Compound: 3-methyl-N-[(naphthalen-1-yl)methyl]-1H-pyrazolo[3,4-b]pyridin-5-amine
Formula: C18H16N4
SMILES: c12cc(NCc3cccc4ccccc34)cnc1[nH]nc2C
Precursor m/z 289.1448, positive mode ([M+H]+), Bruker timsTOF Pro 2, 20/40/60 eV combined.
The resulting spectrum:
strong (>30%): 141.071 [C11H9+] 148.075 [C7H8N4+] 289.145 [C18H17N4+]
medium (5-30%): 80.037 107.049 115.055 120.057 [C6H6N3+] 121.064
CCS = 171.9
